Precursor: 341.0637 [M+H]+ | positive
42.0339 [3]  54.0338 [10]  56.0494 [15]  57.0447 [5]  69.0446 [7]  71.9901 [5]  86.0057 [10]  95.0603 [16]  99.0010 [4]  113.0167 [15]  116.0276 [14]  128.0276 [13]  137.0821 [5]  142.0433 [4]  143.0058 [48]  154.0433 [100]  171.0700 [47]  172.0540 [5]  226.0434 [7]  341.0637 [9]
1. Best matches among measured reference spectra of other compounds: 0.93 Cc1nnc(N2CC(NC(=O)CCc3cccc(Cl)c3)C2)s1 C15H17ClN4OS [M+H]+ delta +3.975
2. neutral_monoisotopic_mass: 340.0561
3. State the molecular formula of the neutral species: C14H14ClFN4OS
4. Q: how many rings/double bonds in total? 9
5. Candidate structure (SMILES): Cc1nnc(N2CC(NC(=O)Cc3c(F)cccc3Cl)C2)s1
6. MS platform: Orbitrap ID-X
7. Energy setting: 45% (normalized)
